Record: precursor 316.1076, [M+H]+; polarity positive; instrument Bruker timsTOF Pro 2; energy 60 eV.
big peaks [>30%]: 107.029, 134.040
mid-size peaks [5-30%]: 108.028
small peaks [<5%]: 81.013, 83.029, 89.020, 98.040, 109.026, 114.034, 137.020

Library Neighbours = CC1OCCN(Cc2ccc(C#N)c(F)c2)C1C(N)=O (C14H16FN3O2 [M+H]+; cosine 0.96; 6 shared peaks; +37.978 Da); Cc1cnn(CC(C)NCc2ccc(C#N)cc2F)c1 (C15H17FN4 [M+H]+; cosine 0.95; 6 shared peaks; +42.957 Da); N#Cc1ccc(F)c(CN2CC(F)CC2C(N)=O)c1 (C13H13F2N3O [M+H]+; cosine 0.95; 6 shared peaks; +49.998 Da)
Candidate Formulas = C14H13F4N3O (+2.7 ppm), C17H12F3N3 (+6.3 ppm), C14H19ClFN3S (+9.8 ppm); 50 CHNOPSFCl formulas within 10 ppm
Formula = C14H13F4N3O
Fragments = 134.040 C8H5FN+; 107.029 C7H4F+; 89.020 C4H3F2+
Smiles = c1cc(F)c(CN2CC(C(N)=O)C(C(F)(F)F)C2)cc1C#N
Name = (3S,4S)-1-[(5-cyano-2-fluorophenyl)methyl]-4-(trifluoromethyl)pyrrolidine-3-carboxamide
